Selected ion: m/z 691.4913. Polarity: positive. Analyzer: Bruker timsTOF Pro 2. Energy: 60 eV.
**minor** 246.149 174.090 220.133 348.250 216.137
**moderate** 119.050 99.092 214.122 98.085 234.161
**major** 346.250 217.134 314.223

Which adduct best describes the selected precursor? [2M+H]+
What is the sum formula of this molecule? C20H31N3O2
Annotated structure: COC1CCCCC1NC(=O)c1cccc(CN2CCN(C)CC2)c1
